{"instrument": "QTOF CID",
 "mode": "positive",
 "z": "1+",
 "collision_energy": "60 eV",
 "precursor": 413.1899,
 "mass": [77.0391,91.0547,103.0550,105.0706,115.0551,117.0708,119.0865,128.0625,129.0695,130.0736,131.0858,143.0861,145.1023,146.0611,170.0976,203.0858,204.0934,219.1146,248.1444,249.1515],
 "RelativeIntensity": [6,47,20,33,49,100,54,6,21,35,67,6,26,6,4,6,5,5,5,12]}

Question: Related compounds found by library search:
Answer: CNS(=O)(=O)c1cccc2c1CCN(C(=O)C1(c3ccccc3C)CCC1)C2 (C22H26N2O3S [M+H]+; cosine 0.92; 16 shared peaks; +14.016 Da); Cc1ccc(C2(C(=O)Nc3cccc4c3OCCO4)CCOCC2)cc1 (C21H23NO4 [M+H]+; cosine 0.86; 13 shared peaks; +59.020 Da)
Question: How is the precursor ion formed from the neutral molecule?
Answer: [M+H]+
Question: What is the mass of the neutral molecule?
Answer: 412.1821
Question: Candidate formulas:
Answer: C23H28N2O3S (+1.4 ppm), C22H33ClO3S (-3.1 ppm), C20H24N6O4 (-8.0 ppm); 124 CHNOPSFCl formulas within 10 ppm
Question: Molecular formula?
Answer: C23H28N2O3S
Question: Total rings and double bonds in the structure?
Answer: 11
Question: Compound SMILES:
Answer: Cc1cccc(C2(C(=O)N3CCc4c(cccc4S(=O)(=O)N(C)C)C3)CCC2)c1
